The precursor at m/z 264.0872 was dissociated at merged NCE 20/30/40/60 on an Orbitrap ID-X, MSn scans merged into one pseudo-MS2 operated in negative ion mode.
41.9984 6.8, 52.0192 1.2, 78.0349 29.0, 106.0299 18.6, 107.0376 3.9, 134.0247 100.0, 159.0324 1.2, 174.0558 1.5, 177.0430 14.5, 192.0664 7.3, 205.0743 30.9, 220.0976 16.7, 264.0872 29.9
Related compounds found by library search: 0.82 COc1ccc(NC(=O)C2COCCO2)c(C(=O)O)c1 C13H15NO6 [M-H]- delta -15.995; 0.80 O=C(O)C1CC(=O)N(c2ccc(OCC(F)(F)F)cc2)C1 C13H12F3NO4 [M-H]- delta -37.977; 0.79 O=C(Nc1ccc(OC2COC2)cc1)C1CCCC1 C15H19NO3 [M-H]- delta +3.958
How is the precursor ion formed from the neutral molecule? [M-H]-
Which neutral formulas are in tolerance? C7H16N5O4P (+1.8 ppm), C13H15NO5 (-2.1 ppm), C8H15F4NO4 (+2.9 ppm), C14H16FNOS (+3.1 ppm); 7 CHNOPSFCl formulas within 5 ppm
Formula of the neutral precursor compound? C13H15NO5
Loss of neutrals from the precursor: CO2 (carbon dioxide) to 220.0976
Hallmark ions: 41.9984 = cyanate
Enter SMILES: COc1ccc(NC(=O)C2CCCO2)c(C(=O)O)c1
Compound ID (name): 5-methoxy-2-[(2S)-oxolane-2-amido]benzoic acid
